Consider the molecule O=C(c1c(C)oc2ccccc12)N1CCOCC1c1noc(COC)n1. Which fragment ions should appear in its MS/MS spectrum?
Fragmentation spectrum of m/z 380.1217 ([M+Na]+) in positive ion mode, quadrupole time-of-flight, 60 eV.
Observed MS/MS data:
intense [30-100%]: m/z 159.0443 230.9863
moderate [5-30%]: m/z 79.0540 156.0578 224.0945
faint [0-5%]: m/z 108.0440 181.0700
Ion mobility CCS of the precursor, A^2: 187.1
